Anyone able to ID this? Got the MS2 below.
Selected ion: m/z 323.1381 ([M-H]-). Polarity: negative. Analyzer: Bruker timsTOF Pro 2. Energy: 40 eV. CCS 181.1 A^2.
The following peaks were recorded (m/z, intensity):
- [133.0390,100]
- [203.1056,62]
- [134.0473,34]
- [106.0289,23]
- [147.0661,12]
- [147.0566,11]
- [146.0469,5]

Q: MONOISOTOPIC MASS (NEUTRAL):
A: 324.1447
Q: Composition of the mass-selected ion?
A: C15H15N8O-
Q: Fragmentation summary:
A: 203.1056 C9H11N6-, 147.0661 C7H7N4-, 134.0473 C5H4N5-, 133.0390 C7H5N2O-, 106.0289 C6H4NO-
Q: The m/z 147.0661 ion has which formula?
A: C7H7N4-
Q: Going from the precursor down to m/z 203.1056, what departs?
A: C6H4N2O
Q: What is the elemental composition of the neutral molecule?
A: C15H16N8O
Q: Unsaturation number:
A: 12
Q: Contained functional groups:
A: urea; pyridine; piperazine
Q: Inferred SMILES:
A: c1nc2cncc(N3CCN(C(=O)Nc4cccnc4)CC3)n2n1
Q: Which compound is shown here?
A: N-(pyridin-3-yl)-4-{[1,2,4]triazolo[1,5-a]pyrazin-5-yl}piperazine-1-carboxamide
